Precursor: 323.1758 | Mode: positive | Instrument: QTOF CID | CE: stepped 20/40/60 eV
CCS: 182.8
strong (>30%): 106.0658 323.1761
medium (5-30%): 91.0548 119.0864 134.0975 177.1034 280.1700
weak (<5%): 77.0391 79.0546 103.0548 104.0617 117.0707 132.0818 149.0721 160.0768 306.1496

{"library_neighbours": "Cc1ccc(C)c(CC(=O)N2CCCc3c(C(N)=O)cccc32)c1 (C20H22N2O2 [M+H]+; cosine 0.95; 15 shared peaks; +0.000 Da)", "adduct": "[M+H]+", "neutral_mass": "322.1681", "candidate_formulas": "C13H22N8S (-0.9 ppm), C20H22N2O2 (+1.2 ppm), C12H26N4O4S (+3.3 ppm), C15H22F4N2O (+5.3 ppm), C16H18N8 (+9.6 ppm); 27 CHNOPSFCl formulas within 10 ppm", "formula": "C20H22N2O2", "precursor_ion": "C20H23N2O2+", "diagnostic_ions": "91.0548 = benzyl/tropylium, 77.0391 = phenyl", "smiles": "C1Cc2c(C(N)=O)cccc2N(C(=O)Cc2ccc(CC)cc2)C1"}
